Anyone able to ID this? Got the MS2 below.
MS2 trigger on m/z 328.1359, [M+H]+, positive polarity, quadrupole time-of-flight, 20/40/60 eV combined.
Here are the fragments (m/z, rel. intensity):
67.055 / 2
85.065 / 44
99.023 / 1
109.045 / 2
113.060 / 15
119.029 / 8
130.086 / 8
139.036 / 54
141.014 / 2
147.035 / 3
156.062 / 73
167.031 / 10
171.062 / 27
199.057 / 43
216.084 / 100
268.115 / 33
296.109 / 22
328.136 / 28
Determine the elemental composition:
C16H19F2NO4
Compound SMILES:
COC(=O)C(C)(NC(=O)C1CCOCC1)c1cc(F)ccc1F
